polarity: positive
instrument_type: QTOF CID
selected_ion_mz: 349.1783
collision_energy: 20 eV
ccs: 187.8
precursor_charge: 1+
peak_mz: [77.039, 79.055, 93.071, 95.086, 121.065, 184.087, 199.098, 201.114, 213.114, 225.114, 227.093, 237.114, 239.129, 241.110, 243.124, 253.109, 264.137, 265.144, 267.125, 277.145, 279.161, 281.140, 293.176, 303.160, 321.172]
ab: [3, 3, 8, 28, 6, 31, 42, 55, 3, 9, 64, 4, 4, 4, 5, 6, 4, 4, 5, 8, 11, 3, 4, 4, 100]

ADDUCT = [M+H]+
NEUTRAL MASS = 348.1699
PRECURSOR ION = C19H21N6O+
FRAGMENTS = 321.172 C19H21N4O+, 279.161 C17H19N4+, 227.093 C12H11N4O+, 225.114 C13H13N4+, 201.114 C11H13N4+, 199.098 C11H11N4+, 184.087 C11H10N3+, 95.086 C7H11+
NEUTRAL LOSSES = N2 (nitrogen) to 321.172
FORMULA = C19H20N6O
RDBE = 13
GROUPS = amide, benzene ring, alkyne
SMILES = C(C#C)CC1(CCC(=O)Nc2cccc(-c3nc(C4CC4)n[nH]3)c2)N=N1
NAME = 3-[3-(but-3-yn-1-yl)-3H-diazirin-3-yl]-N-[3-(3-cyclopropyl-1H-1,2,4-triazol-5-yl)phenyl]propanamide
